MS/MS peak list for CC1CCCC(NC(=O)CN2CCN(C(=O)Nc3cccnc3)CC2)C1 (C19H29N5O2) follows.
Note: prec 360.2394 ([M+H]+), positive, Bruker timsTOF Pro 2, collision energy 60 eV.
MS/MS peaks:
Abundant | 99.092 [C5H11N2+]	121.040 [C6H5N2O+]
Less abundant | 70.065 [C4H8N+]	78.034 [C5H4N+]
Low abundance | 84.068 [C4H8N2+]	93.045 [C5H5N2+]
CCS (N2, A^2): 192.3
